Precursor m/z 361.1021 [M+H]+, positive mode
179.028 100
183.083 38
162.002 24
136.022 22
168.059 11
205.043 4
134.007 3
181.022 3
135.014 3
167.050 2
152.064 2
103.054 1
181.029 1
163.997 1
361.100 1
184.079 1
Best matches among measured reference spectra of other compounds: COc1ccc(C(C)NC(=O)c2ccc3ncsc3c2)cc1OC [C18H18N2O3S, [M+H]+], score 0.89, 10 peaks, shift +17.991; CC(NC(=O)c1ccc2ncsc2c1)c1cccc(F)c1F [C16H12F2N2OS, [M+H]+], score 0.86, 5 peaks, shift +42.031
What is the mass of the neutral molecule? 360.0944
What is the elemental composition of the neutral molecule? C18H17FN2O3S
Deduce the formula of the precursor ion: C18H18FN2O3S+
Main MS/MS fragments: 205.043 C10H9N2OS+, 183.083 C10H12FO2+, 168.059 C9H9FO2+, 136.022 C7H6NS+
Deduced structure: COc1cc(F)c(C(C)NC(=O)c2ccc3ncsc3c2)cc1OC
Identified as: N-[1-(2-fluoro-4,5-dimethoxyphenyl)ethyl]-1,3-benzothiazole-6-carboxamide
Instrument: Bruker timsTOF Pro 2
Energy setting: 40 eV
Collision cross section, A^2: 196.8
